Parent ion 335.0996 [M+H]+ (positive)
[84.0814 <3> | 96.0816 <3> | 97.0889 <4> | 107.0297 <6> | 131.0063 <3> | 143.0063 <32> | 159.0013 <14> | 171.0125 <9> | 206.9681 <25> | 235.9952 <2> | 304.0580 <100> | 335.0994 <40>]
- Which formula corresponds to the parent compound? C14H20ClFN2O2S
- Key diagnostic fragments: 84.0814 = tetrahydropyridinium (piperidine type)
- Sum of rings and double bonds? 5
- Structure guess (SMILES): CNCC1CCN(S(=O)(=O)c2cc(C)c(F)cc2Cl)CC1
- Putative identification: {[1-(2-chloro-4-fluoro-5-methylbenzenesulfonyl)piperidin-4-yl]methyl}(methyl)amine
- Instrument: Bruker timsTOF Pro 2
- CE: stepped 20/40/60 eV
- CCS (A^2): 171.5
